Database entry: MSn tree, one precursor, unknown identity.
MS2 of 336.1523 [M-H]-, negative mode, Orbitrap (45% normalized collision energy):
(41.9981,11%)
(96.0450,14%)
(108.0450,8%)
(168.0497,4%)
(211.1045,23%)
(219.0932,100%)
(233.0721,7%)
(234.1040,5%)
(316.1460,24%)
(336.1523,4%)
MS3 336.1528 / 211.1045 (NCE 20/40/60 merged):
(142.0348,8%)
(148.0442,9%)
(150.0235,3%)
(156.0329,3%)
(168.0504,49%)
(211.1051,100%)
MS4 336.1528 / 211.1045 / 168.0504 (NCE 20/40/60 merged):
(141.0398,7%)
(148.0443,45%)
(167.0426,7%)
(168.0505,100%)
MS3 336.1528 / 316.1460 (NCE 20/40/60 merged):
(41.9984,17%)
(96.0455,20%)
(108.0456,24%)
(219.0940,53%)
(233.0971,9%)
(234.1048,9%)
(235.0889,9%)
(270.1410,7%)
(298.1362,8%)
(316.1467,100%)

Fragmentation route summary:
C17H20F2N3O2-, minus C6H7NO2 gives C11H13F2N2-, minus C3H7 gives C8H6F2N2-
C17H20F2N3O2-, minus FH gives C17H19FN3O2-
formula	C17H21F2N3O2
smiles	C1CCN(c2cc(F)c(F)cc2NC(=O)C2CCCC(=O)N2)CC1
